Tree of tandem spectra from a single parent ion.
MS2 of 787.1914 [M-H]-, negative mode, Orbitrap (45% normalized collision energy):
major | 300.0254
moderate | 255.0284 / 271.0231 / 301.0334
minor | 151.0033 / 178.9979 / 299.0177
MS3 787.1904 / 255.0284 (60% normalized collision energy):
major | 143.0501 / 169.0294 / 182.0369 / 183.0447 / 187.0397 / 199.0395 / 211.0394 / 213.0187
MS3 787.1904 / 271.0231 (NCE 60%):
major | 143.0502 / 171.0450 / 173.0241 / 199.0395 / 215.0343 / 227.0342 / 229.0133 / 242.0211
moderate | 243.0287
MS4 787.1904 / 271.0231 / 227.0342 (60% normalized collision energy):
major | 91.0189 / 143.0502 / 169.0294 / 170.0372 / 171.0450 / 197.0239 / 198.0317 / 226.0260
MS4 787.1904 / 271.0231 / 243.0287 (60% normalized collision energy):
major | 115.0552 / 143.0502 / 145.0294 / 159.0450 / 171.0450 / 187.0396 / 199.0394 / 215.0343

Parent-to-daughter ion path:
C33H39O22-, minus C19H32O17 gives C14H7O5-
C33H39O22-, minus C19H32O16 gives C14H7O6-, minus CO2 gives C13H7O4-
C33H39O22-, minus C19H32O16 gives C14H7O6-, minus CO gives C13H7O5-
1. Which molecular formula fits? C33H40O22
2. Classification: Phenylpropanoids and polyketides > Flavonoids > Flavonoid glycosides
3. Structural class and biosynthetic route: Shikimates and Phenylpropanoids / Flavonoids / Flavonols
4. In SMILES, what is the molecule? O=c1c(OC2OC(CO)C(O)C(O)C2OC2OC(CO)C(O)C(O)C2OC2OC(CO)C(O)C(O)C2O)c(-c2ccc(O)c(O)c2)oc2cc(O)cc(O)c12
5. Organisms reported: Pisum sativum
